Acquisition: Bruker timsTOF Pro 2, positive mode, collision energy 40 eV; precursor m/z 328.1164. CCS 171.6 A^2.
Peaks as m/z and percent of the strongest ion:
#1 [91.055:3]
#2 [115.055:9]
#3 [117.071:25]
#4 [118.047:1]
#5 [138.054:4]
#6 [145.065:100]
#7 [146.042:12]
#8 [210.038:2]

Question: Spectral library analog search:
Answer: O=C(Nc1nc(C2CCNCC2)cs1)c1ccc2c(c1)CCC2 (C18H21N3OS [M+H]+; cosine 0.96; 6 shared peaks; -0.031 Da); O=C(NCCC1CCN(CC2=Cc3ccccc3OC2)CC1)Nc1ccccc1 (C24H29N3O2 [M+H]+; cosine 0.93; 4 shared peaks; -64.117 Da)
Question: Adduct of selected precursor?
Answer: [M+H]+
Question: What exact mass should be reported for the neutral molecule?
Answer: 327.1082
Question: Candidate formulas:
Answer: C8H19Cl2N9O (+0.5 ppm), C16H16F3NO3 (+2.7 ppm), C12H23FNO4PS (+6.7 ppm); 53 CHNOPSFCl formulas within 10 ppm
Question: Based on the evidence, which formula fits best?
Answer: C16H16F3NO3
Question: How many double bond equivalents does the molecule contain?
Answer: 8
Question: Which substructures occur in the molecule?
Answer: carboxylic acid; amide; benzene ring; pyrrolidine; trifluoromethyl
Question: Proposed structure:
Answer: O=C(c1ccc2c(c1)CCC2)N1CCC(C(=O)O)(C(F)(F)F)C1
